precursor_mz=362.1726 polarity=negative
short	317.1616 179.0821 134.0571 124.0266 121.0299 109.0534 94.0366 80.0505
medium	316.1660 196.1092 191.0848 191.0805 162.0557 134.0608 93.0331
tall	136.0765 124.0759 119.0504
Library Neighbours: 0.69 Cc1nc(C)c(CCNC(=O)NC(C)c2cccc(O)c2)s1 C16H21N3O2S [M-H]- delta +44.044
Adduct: [M+HCOO]-
Candidate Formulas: C9H25ClFN7O2 (+0.5 ppm), C10H23N9OS (-0.7 ppm), C17H23N3O3 (+1.4 ppm), C13H27F3NO2P (+3.9 ppm), C17H26ClF2N (+7.0 ppm); 23 CHNOPSFCl formulas within 10 ppm
Formula: C17H23N3O3
Precursor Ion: C18H24N3O5-
Smiles: CC(C)(C)c1coc(CNC(=O)NC(C)c2cccc(O)c2)n1
Instrument: Bruker timsTOF Pro 2
Collision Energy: 40 eV
Ccs: 270.4
